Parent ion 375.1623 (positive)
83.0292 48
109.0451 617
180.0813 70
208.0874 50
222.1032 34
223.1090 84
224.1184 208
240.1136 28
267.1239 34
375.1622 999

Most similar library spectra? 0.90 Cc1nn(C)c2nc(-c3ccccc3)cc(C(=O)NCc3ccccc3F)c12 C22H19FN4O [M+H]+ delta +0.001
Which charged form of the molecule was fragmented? [M+H]+
Which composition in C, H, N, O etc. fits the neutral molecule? C22H19FN4O
Q: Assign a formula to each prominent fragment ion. 224.1184 C14H14N3+; 208.0874 C13H10N3+; 109.0451 C7H6F+
Which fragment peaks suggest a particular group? 109.0451 = fluorobenzyl
Ring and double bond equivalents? 15
What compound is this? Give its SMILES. Cc1nn(C)c2nc(-c3ccccc3)cc(C(=O)NCc3ccc(F)cc3)c12
Which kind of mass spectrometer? Bruker timsTOF Pro 2
Which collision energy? 20/40/60 eV combined
CCS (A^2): 196.1
